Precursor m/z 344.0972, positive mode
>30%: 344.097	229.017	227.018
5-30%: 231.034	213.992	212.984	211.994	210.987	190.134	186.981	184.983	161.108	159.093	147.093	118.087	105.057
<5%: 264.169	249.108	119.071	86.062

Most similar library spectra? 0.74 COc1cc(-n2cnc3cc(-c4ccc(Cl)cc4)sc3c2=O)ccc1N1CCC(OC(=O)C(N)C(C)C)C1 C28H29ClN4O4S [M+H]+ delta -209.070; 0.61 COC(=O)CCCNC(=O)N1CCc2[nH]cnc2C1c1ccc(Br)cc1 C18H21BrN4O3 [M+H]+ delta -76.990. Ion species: [M+H]+. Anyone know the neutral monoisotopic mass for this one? 343.0895. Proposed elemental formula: C14H22BrN3O2. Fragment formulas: 227.018 C9H12BrN2+; 210.987 C8H8BrN2+; 190.134 C11H16N3+; 184.983 C7H8BrN+; 161.108 C10H13N2+; 159.093 C10H11N2+; 118.087 C5H12NO2+; 105.057 C7H7N+. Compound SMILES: COCC(O)CN1CCc2c(Br)cnc(N(C)C)c2C1. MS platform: Bruker timsTOF Pro 2. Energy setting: 20/40/60 eV combined. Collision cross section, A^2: 170.3.
